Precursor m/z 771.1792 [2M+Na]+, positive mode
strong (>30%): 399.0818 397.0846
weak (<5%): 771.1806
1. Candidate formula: C18H16ClFN4O2
2. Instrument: Bruker timsTOF Pro 2
3. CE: 20/40/60 eV combined
4. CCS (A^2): 244.5
